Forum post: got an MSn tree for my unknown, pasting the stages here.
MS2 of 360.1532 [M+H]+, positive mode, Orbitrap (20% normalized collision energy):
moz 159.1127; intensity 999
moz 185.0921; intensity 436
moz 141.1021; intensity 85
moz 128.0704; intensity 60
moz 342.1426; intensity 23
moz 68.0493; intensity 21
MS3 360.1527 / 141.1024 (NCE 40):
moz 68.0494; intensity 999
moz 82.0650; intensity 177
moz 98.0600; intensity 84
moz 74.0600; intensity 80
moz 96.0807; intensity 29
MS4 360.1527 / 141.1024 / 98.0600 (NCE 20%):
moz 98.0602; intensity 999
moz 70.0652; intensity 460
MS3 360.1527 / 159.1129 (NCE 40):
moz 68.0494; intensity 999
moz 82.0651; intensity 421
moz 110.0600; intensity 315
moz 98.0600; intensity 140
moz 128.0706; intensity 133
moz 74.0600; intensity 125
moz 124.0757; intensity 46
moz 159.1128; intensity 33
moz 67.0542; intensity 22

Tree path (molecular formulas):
C16H21F3N3O3+, minus C9H8F3NO2 gives C7H13N2O+, minus C2H5N gives C5H8NO+
C16H21F3N3O3+, minus C9H6F3NO gives C7H15N2O2+
FORMULA	C16H20F3N3O3
SMILES	CNC(=O)CC1CN(C(=O)NCc2cccc(C(F)(F)F)c2)CC1O
